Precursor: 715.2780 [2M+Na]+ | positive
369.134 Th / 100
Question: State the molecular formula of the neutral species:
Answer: C17H19FN4O3
Question: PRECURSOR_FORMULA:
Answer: C34H38F2N8NaO6+
Question: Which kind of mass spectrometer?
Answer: Bruker timsTOF Pro 2
Question: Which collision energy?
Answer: 40 eV
Question: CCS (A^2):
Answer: 267.6
